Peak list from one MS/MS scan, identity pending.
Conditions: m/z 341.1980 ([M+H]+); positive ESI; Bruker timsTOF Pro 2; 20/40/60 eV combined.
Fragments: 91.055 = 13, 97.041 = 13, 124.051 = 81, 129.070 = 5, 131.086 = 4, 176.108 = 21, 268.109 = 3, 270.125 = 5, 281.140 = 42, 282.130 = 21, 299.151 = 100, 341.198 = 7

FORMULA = C19H24N4O2
GROUPS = lactam; aniline nitrogen; benzene ring
SMILES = CC(C)Oc1nccnc1NCC1CC(=O)N(C)C1c1ccccc1
